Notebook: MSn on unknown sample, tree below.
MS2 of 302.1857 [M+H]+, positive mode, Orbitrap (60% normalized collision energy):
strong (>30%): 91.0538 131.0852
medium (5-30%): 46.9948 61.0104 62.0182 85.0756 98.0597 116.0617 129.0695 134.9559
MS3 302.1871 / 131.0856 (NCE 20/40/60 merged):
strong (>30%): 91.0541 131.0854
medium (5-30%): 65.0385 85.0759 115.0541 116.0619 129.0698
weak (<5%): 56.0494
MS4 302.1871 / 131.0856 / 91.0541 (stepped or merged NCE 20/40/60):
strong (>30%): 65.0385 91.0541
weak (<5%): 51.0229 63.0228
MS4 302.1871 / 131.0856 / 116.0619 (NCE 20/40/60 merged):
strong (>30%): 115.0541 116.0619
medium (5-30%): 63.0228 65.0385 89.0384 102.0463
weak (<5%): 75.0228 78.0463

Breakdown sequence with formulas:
C17H24N3O2+, minus C7H13N3O2 gives C10H11+, minus C3H4 gives C7H7+
C17H24N3O2+, minus C7H13N3O2 gives C10H11+, minus CH3 gives C9H8+
{"formula": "C17H23N3O2", "smiles": "O=C1CCN(CC(=O)NC2CCCc3ccccc32)CCN1"}
